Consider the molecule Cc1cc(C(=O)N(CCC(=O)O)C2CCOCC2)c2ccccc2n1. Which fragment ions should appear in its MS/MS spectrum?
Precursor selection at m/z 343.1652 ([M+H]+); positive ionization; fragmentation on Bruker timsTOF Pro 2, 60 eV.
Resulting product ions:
115.0548 2
128.0495 6
142.0661 7
143.0735 100
144.0807 52
159.0923 4
160.0763 10
171.0682 3
171.0917 5
185.1071 2
187.0879 10
199.0872 26
259.1082 4
CCS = 180.8
